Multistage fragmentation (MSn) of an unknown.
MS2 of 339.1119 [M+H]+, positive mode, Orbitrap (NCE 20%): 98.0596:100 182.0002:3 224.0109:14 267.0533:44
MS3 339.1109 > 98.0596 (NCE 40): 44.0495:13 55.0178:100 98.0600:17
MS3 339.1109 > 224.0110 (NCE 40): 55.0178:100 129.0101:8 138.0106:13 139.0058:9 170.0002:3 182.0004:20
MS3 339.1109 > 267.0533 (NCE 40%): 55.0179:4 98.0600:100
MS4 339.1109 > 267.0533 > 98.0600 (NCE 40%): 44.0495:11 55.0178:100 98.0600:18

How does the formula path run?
C16H20ClN2O4+ -(C11H12ClNO3)-> C5H8NO+
C16H20ClN2O4+ -(C6H13NO)-> C10H7ClNO3+
C16H20ClN2O4+ -(C4H8O)-> C12H12ClN2O3+ -(C7H4ClNO2)-> C5H8NO+
formula	C16H19ClN2O4
smiles	CC1(C)COCCN1C(=O)CCn1c(=O)oc2cc(Cl)ccc21
